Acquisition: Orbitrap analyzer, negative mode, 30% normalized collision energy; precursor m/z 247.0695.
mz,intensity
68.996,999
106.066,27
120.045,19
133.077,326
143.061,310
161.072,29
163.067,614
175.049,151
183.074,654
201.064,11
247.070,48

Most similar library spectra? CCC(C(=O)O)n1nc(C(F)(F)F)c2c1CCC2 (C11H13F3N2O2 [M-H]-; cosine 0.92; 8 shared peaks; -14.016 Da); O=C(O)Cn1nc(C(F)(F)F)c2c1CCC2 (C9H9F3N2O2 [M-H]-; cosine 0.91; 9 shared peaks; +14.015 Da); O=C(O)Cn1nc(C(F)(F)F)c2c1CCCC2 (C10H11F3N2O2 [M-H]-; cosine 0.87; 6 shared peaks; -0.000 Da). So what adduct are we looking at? [M-H]-. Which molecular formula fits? C10H11F3N2O2. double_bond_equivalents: 5. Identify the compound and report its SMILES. C1CCc2c(C(F)(F)F)nn(C(C)C(=O)O)c21.
